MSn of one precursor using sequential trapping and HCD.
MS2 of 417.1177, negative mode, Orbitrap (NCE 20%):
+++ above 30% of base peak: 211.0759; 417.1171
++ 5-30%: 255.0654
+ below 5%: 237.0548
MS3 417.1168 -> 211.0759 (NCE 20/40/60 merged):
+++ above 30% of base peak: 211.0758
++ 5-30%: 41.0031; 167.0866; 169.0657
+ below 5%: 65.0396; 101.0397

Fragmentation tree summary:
C21H21O9- -(C7H10O7)-> C14H11O2-
Name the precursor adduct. [M-H]-
Determine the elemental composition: C21H22O9
Canonical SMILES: O=C(OC1OC(CO)C(O)C(O)C1O)c1c(O)cc(O)cc1C=Cc1ccccc1
